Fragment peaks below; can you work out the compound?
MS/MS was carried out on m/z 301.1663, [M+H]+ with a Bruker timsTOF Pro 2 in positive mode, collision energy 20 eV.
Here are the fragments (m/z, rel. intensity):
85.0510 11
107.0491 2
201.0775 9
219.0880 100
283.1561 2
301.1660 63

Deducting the [M+H]+ adduct from the precursor gives 301.1663 - 1.0073 = 300.1590 Da.
Mass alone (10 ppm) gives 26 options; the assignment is C16H20N4O2, error +1.3 ppm, RDBE 9.
Candidate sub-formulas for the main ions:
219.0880 C10H11N4O2+, loss of C6H10
201.0775 C10H9N4O+, loss of C6H12O
85.0510 C2H5N4+, loss of C14H16O2
Annotation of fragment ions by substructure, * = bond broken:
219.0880 *n1cnc(NC(=O)Cc2cccc(O)c2)n1
201.0775 *c1cccc(CC(=O)Nc2ncn(*)n2)c1
85.0510 *Nc1ncn(*)n1
ID: O=C(Cc1cccc(O)c1)Nc1ncn(C2CCCCC2)n1  FORMULA: C16H20N4O2
